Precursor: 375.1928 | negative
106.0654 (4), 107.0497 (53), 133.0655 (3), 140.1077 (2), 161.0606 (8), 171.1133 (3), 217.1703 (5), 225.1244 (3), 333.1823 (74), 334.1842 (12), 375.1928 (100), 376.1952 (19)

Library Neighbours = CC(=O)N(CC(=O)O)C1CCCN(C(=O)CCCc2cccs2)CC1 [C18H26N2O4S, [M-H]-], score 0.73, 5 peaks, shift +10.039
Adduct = [M-H]-
Neutral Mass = 376.1998
Formula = C20H28N2O5
Precursor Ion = C20H27N2O5-
Fragments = 333.1823 C18H25N2O4-, 161.0606 C10H9O2-, 107.0497 C7H7O-
Groups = carboxylic acid; amide; benzene ring
Smiles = CC(=O)N(CC(=O)O)C1CCCN(C(=O)C(C)Oc2cccc(C)c2)CC1
Name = 2-(N-{1-[2-(3-methylphenoxy)propanoyl]azepan-4-yl}acetamido)acetic acid
Instrument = Bruker timsTOF Pro 2
Collision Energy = stepped 20/40/60 eV
Ccs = 189.5
